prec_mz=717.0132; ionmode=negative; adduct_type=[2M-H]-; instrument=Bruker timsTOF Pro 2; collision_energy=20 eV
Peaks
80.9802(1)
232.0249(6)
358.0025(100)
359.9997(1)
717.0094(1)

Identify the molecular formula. C14H11F2NO4S2. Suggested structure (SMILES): O=C(O)c1csc(S(=O)(=O)N2CCCc3cc(F)c(F)cc32)c1.
